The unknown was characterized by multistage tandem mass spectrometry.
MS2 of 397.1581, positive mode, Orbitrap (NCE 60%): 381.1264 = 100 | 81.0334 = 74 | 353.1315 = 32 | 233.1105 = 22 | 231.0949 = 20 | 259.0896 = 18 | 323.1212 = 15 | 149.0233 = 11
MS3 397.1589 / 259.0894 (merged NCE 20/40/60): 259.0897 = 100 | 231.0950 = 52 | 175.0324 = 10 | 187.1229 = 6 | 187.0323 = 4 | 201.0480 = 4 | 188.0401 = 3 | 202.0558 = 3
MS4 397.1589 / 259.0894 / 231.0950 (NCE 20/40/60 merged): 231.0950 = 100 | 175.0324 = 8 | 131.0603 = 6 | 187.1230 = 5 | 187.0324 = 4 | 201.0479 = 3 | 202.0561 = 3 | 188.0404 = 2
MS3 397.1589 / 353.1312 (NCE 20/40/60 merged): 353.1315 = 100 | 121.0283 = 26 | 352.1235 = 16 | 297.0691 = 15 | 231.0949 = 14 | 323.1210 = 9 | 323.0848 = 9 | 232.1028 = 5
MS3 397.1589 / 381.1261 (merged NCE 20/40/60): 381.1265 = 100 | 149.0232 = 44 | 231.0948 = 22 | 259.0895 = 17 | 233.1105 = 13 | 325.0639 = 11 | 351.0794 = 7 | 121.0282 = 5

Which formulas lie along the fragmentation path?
C22H25N2O3S+, minus C8H10O2 gives C14H15N2OS+, minus CO gives C13H15N2S+
C22H25N2O3S+, minus C2H4O gives C20H21N2O2S+
C22H25N2O3S+, minus CH4 gives C21H21N2O3S+
adduct: [M+H]+
formula: C22H24N2O3S
name: (3-amino-6-ethyl-5,6,7,8-tetrahydrothieno[2,3-b]quinolin-2-yl)(2,5-dimethoxyphenyl)methanone
smiles: CCC1CCc2nc3sc(C(=O)c4cc(OC)ccc4OC)c(N)c3cc2C1
